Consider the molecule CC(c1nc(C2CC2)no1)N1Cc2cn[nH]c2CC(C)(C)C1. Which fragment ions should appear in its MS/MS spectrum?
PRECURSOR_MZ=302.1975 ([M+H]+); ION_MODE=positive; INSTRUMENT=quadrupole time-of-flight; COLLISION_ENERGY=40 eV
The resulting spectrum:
[95.061,0.10]
[98.097,0.03]
[107.063,0.05]
[122.097,0.03]
[134.084,0.03]
[135.092,0.14]
[149.108,0.80]
[192.150,1.00]
